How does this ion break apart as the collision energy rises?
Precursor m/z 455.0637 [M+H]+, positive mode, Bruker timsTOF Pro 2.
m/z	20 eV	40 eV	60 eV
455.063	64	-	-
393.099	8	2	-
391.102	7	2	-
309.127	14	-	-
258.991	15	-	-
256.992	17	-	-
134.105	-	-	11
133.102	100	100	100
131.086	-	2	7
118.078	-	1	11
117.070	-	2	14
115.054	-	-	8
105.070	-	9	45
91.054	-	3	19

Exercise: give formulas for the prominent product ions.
309.127 C15H21N2O3S+, 256.992 C9H10BrN2O2+, 133.102 C10H13+, 118.078 C9H10+, 117.070 C9H9+
Formula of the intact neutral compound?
C19H23BrN2O4S
Can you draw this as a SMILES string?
Cc1cc(C)c(C)c(S(=O)(=O)N2CCN(C(=O)c3ccc(Br)o3)CC2)c1C
Assigned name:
1-(5-bromofuran-2-carbonyl)-4-(2,3,5,6-tetramethylbenzenesulfonyl)piperazine
